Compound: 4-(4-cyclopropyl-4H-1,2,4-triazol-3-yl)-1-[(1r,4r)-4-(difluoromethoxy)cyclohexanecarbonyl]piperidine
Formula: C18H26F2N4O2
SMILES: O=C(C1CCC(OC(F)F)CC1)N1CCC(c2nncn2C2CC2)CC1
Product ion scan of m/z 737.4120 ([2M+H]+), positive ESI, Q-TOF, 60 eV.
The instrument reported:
peaks = [
    (193.145,66),
    (219.125,4),
    (283.192,18),
    (301.202,100)
]
